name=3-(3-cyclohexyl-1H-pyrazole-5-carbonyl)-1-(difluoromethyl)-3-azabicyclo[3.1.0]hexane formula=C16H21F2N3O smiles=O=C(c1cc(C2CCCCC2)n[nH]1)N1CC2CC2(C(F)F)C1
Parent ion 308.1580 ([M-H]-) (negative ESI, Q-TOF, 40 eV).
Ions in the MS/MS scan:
65.014  15
92.050  42
118.031  25
130.054  8
131.062  66
133.041  41
147.082  14
149.108  100
159.056  14
170.036  14
185.059  45
195.093  13
241.134  6
253.121  17
268.147  58
308.158  10
CCS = 180.9
